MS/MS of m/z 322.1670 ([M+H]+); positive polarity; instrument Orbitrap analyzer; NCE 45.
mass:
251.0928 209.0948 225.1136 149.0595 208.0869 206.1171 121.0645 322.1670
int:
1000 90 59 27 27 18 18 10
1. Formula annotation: C18H19N5O
2. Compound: 1-{[6-(1H-1,3-benzodiazol-1-yl)pyridin-3-yl]methyl}-3-cyclobutylurea
3. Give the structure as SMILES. n1cn(-c2ccc(CNC(=O)NC3CCC3)cn2)c2ccccc12
